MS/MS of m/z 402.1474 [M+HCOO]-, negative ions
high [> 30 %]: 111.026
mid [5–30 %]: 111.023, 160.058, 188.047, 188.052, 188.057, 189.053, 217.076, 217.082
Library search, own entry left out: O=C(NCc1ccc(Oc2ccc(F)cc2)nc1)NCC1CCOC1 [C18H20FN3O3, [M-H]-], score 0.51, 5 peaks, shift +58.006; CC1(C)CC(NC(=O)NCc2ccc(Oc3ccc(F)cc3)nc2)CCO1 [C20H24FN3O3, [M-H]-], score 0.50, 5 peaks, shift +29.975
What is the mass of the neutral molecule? 357.1489
Formulas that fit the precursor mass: C19H20FN3O3 (+0.9 ppm), C15H19N9S (+2.2 ppm), C16H21F2N3O4 (-2.3 ppm), C7H20F5N9S (+2.6 ppm); 68 CHNOPSFCl formulas within 10 ppm
Molecular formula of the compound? C19H20FN3O3
What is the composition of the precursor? C20H21FN3O5-
Connectivity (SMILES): c1(CNC(=O)C2CCCN2C(C)=O)ccnc(Oc2ccc(F)cc2)c1
Instrument: Bruker timsTOF Pro 2
Collision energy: 60 eV
CCS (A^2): 196.6
